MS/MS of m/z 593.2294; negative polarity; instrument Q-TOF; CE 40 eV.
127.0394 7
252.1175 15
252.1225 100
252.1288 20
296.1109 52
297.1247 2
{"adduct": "[2M-H]-", "formula": "C15H17F2NO3", "precursor_ion": "C30H33F4N2O6-", "fragments": "296.1109 C15H16F2NO3-; 127.0394 C6H7O3-", "rdbe": "7", "groups": "carboxylic acid; amide; benzene ring; piperidine", "smiles": "O=C(O)CC1CCCCN1C(=O)c1ccc(C(F)F)cc1", "name": "2-{1-[4-(difluoromethyl)benzoyl]piperidin-2-yl}acetic acid"}
